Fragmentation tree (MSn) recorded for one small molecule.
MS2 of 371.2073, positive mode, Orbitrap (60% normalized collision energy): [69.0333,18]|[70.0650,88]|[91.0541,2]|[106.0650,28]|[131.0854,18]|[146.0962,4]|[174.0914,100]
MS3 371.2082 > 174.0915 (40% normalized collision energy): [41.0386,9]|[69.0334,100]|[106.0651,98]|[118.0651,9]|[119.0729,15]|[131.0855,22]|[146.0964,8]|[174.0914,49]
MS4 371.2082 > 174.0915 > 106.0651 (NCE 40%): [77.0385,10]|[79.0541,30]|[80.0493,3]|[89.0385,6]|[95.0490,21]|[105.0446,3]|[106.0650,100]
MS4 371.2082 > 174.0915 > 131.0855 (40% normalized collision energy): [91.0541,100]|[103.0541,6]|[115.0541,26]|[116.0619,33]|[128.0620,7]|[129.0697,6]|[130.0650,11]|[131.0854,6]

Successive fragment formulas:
C20H27N4O3+ -(C9H15N3O2)-> C11H12NO+ -(C4H4O)-> C7H8N+
C20H27N4O3+ -(C9H15N3O2)-> C11H12NO+ -(CHNO)-> C10H11+
ADDUCT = [M+H]+
FORMULA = C20H26N4O3
SMILES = O=C(NC1CC1)C1CCCN1C(=O)NCc1ccc(N2CCCC2=O)cc1
